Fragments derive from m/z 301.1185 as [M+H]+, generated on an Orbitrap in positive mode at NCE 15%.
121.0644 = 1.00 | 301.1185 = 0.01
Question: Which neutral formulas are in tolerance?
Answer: C16H16N2O4 (+0.7 ppm), C11H19F3N2O2S (-2.4 ppm), C11H17ClN6O2 (+3.6 ppm); 20 CHNOPSFCl formulas within 5 ppm
Question: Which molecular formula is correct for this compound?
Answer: C16H16N2O4
Question: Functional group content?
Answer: carboxylic acid, amide, methoxy, benzene ring, pyridine
Question: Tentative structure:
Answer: COc1cccc(CN(C)C(=O)c2ccc(C(=O)O)cn2)c1
